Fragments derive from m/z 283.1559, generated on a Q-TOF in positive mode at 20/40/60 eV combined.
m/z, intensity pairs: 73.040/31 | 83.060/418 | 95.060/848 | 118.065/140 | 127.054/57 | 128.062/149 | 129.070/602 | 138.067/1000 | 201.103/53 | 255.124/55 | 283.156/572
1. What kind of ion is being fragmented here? [M+H]+
2. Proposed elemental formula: C16H18N4O
3. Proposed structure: Cn1cc(CNC(=O)N2C3CCC2c2ccccc23)cn1
